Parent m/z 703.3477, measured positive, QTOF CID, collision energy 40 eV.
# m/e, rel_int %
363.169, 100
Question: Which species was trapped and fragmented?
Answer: [2M+Na]+
Question: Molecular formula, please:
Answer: C20H24N2O3
Question: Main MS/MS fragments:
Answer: 363.169 C20H24N2NaO3+
Question: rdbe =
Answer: 10
